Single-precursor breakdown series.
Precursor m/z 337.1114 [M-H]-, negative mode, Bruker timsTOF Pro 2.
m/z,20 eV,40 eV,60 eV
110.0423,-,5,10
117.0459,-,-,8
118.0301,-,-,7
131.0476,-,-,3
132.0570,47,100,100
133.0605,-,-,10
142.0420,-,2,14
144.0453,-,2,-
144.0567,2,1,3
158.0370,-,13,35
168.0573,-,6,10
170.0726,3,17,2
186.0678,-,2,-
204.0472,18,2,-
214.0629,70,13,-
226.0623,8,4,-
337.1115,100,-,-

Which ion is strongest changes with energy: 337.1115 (C18H14FN4O2-) at the low end, 132.0570 (C7H6N3-) at the high end.
1. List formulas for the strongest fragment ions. 214.0629 C11H8N3O2-, 204.0472 C11H7FNO2-, 170.0726 C10H8N3-, 132.0570 C7H6N3-
2. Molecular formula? C18H15FN4O2
3. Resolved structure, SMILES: O=C(Nc1nc2ccccc2[nH]1)C1CC(=O)N(c2ccccc2F)C1
